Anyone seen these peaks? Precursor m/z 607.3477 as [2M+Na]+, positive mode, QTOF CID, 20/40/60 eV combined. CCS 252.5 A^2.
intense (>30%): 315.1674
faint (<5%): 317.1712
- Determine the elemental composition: C16H24N2O3
- Which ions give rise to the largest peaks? 315.1674 C16H24N2NaO3+
- Compute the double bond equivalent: 6
